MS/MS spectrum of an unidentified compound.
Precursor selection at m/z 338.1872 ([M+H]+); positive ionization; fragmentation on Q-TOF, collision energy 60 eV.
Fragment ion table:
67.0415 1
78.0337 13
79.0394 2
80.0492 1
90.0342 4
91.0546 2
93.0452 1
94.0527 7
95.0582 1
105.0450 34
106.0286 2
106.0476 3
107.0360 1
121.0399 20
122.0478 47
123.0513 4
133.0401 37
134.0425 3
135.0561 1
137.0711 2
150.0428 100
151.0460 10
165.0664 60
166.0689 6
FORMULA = C20H23N3O2
SMILES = COc1ccc(NC(=O)N2CC3(CCC3)C2c2ccccc2)c(C)n1
NAME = N-(6-methoxy-2-methylpyridin-3-yl)-1-phenyl-2-azaspiro[3.3]heptane-2-carboxamide
